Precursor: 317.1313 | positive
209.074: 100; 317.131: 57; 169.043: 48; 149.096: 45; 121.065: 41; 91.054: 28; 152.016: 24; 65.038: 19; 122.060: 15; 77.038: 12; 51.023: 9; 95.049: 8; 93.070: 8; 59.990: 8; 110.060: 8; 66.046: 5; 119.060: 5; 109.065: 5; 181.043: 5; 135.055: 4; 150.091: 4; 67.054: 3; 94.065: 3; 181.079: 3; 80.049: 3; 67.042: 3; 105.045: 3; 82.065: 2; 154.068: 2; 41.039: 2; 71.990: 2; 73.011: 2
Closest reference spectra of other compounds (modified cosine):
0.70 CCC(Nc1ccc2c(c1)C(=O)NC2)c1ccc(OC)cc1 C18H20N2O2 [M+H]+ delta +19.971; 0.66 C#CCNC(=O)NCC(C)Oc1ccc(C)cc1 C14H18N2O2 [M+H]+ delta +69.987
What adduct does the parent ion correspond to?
[M+H]+
Based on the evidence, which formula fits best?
C17H20N2O2S
Which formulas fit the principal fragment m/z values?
209.074 C10H13N2OS+; 169.043 C7H9N2OS+; 152.016 C7H6NOS+; 149.096 C10H13O+; 121.065 C8H9O+; 91.054 C7H7+; 77.038 C6H5+; 65.038 C5H5+
Annotated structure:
Cc1ccc(OCCCSc2nc(=O)c3c([nH]2)CCC3)cc1
Instrument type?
Orbitrap ID-X, MSn scans merged into one pseudo-MS2
Energy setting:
merged NCE 20/30/40/60
